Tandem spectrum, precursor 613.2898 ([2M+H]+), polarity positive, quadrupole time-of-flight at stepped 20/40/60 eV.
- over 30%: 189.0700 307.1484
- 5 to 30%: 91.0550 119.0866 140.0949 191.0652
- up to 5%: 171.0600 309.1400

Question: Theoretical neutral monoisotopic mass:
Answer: 306.1402
Question: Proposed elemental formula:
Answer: C16H22N2O2S
Question: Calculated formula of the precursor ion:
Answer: C32H45N4O4S2+
Question: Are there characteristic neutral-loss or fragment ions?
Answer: 91.0550 = benzyl/tropylium
Question: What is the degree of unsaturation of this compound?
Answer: 7
Question: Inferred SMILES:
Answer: C(C)(C)(C)c1nnc(CS(=O)C(CC)c2ccccc2)o1
Question: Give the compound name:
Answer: 2-tert-butyl-5-[(1-phenylpropanesulfinyl)methyl]-1,3,4-oxadiazole
